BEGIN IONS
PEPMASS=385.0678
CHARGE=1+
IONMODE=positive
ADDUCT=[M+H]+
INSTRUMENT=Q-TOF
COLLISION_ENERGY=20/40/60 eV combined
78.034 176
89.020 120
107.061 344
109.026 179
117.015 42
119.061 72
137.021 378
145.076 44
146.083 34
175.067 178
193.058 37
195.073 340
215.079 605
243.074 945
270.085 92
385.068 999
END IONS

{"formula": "C16H12ClF3N4O2", "smiles": "FC(F)(F)C1(c2nc(-c3ccc(Cl)o3)no2)CCN(c2ccccn2)C1"}
